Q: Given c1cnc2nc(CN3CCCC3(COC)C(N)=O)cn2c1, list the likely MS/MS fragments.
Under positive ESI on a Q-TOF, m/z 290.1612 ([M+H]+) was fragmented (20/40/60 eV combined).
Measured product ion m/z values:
strong (>30%): 245.1404 132.0561 106.0403
medium (5-30%): 213.1138 290.1617 98.0604 79.0296 258.1357 113.0839
weak (<5%): 114.0915 172.0870 105.0450 78.0343 134.0715
